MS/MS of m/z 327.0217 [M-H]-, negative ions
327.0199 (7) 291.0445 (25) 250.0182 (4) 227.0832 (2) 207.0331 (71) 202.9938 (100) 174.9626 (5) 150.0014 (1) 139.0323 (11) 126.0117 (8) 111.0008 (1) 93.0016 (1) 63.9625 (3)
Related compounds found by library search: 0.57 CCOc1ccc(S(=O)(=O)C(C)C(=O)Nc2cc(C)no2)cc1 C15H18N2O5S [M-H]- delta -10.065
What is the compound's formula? C13H13ClN2O4S
What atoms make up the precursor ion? C13H12ClN2O4S-
Which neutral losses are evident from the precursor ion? ClH (hydrogen chloride) to 291.0445
2D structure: Cc1cc(NC(=O)C(C)S(=O)(=O)c2ccccc2Cl)on1
Which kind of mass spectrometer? Bruker timsTOF Pro 2
Which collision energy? stepped 20/40/60 eV
Collision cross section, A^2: 165.7
